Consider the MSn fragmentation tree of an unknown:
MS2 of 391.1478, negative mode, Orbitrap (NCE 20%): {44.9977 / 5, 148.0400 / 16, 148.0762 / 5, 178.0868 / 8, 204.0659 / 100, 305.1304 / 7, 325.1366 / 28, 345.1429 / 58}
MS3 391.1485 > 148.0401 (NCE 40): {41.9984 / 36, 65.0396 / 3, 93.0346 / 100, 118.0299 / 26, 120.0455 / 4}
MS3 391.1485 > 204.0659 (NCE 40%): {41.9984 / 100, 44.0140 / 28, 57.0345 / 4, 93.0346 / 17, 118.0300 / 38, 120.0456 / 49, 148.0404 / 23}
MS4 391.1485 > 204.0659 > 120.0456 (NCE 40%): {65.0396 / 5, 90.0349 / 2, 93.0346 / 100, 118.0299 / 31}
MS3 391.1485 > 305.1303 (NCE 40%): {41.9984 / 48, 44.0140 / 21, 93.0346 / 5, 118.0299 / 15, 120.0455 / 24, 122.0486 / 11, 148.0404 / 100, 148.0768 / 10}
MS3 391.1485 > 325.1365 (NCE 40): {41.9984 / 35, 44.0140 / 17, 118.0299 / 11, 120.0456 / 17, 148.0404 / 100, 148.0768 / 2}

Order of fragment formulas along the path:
C17H22F3N2O5- -(C9H16F3NO3)-> C8H6NO2-
C17H22F3N2O5- -(C6H12F3NO2)-> C11H10NO3- -(C4H4O2)-> C7H6NO-
C17H22F3N2O5- -(CH4F2O2)-> C16H18FN2O3-
C17H22F3N2O5- -(CH3FO2)-> C16H19F2N2O3-
adduct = [M+HCOO]-
formula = C16H21F3N2O3
smiles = CC(C)C(NC(=O)NC1c2ccccc2OCC1CO)C(F)(F)F
